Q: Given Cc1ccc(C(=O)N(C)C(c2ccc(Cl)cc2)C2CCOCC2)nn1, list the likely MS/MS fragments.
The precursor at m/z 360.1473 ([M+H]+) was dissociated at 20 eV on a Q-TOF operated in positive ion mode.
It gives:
<peak_list>
<ion mz="163.0333" intensity="95"/>
<ion mz="191.0605" intensity="96"/>
<ion mz="320.1347" intensity="12"/>
<ion mz="360.1527" intensity="100"/>
</peak_list>
CCS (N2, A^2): 255.3
